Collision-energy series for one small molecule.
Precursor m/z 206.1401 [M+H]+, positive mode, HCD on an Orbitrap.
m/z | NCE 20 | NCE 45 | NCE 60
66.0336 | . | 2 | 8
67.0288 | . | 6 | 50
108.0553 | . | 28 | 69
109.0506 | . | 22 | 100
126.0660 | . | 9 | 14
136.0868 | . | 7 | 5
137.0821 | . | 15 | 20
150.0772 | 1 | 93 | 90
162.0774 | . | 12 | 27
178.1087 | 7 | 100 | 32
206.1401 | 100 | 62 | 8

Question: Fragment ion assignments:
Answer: 178.1087 C8H12N5+; 162.0774 C7H8N5+; 150.0772 C6H8N5+
Question: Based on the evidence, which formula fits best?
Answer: C10H15N5
Question: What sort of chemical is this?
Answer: Triazolopyrimidines
Question: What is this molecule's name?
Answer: trapidil
Question: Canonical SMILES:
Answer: CCN(CC)c1cc(C)nc2ncnn12
